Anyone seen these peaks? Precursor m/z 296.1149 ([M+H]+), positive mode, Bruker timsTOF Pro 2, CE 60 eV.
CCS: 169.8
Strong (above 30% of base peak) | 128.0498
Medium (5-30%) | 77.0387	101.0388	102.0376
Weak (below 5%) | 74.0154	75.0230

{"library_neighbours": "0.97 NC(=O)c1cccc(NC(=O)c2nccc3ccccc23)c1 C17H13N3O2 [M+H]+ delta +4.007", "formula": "C15H13N5O2", "fragments": "128.0498 C9H6N+, 77.0387 C6H5+", "smiles": "NC(=O)Cn1ccc(NC(=O)c2nccc3ccccc23)n1"}
